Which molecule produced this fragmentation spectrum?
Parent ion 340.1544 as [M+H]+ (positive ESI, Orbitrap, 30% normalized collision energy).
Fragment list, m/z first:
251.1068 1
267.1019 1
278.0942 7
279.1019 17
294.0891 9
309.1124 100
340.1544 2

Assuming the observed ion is [M+H]+, M is 340.1544 - 1.0073 = 339.1471 Da.
Exam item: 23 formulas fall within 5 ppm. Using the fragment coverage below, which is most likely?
C11H23FN5O4P -0.1 ppm, 100%
C20H21NO4 +0.2 ppm, 100%
C12H23ClFN5O3 -0.7 ppm, 99%
C12H22F5NO4 +0.7 ppm, 100%
C10H19F2N7O4 +1.4 ppm, 100%
Candidate C20H21NO4 preferred (+0.2 ppm, RDBE 11); candidates such as C12H22F5NO4 achieve the same coverage only with more heteroatom kinds.
Observed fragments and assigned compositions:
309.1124 C19H17O4+, loss of methylamine (CH5N)
294.0891 C18H14O4+, loss of C2H8N
279.1019 C18H15O3+, loss of C2H7NO
278.0942 C18H14O3+, loss of C2H8NO
The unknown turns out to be Crebanine; its formula is C20H21NO4 and its SMILES is COc1ccc2c(c1OC)CC1c3c(cc4c(c3-2)OCO4)CCN1C.
